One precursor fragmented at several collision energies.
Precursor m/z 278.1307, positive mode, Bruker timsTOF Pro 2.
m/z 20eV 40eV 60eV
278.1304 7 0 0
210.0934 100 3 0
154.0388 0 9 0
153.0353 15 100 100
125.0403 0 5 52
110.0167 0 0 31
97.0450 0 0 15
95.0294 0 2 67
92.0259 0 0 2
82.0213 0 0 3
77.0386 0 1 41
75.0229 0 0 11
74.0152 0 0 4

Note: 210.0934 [C11H13FNO2+] is the top peak at low CE, replaced by 153.0353 [C8H6FO2+] once the energy is high.
{"adduct": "[M+H]+", "fragments": "210.0934 C11H13FNO2+; 153.0353 C8H6FO2+; 125.0403 C7H6FO+; 97.0450 C6H6F+; 95.0294 C6H4F+; 77.0386 C6H5+; 75.0229 C6H3+", "formula": "C14H16FN3O2", "smiles": "COc1ccc(C(=O)NCCCn2ccnc2)cc1F"}
